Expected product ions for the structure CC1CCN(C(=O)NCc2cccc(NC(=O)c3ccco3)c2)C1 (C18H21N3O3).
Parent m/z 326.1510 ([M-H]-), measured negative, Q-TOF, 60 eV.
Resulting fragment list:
67.0192: 0.53 C4H3O-
92.9993: 0.08 C5HO2-
118.0297: 1.00 C7H4NO-
130.0320: 0.10
145.0411: 0.75 C8H5N2O-
173.0302: 0.09
173.0359: 0.17 C9H5N2O2-
